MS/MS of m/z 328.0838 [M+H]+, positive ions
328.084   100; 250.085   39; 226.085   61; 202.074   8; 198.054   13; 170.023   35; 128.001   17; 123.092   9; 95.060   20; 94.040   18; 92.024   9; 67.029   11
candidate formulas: C11H15F2NO8 (-0.2 ppm), C12H15Cl2N7 (-0.2 ppm), C15H10FN5O3 (-0.7 ppm), C14H18Cl2F3N (-1.0 ppm); 37 CHNOPSFCl formulas within 5 ppm
formula: C12H15Cl2N7
precursor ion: C12H16Cl2N7+
rdbe: 8
smiles: CCN(CC)c1cc(Cl)nc(Nc2cc(Cl)nc(N)n2)n1
instrument: Orbitrap ID-X, MSn scans merged into one pseudo-MS2
collision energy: NCE 20/40/45/60 merged
